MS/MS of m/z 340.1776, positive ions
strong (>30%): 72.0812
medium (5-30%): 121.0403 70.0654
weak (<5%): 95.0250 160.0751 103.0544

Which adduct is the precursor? [M+H]+. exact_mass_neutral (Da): 339.1695. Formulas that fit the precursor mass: C15H30FNO2S2 (+0.4 ppm), C10H23ClFN9O (+1.5 ppm), C18H21N5O2 (+2.4 ppm), C15H25N5O2S (-7.6 ppm), C12H26ClN5O4 (+8.8 ppm); 33 CHNOPSFCl formulas within 10 ppm. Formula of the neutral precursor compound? C18H21N5O2. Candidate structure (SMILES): c1(C(=O)Nc2ccc(C)c(-c3ncco3)c2)cnn(CCN(C)C)c1. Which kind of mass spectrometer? Bruker timsTOF Pro 2. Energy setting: 60 eV. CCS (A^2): 183.0.
